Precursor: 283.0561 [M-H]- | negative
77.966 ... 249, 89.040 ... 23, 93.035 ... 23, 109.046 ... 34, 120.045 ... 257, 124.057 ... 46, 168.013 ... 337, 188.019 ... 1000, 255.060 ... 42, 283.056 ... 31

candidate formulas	C12H13FN2O3S (+1.0 ppm), C10H15F2O5P (+3.0 ppm), C11H12N2O7 (-3.8 ppm); 47 CHNOPSFCl formulas within 10 ppm
formula	C12H13FN2O3S
precursor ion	C12H12FN2O3S-
neutral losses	CO (carbon monoxide) to 255.060
rdbe	7
smiles	Cc1cccc(F)c1S(=O)(=O)NCCc1cnoc1
instrument	Bruker timsTOF Pro 2
collision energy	stepped 20/40/60 eV
ccs	156.7
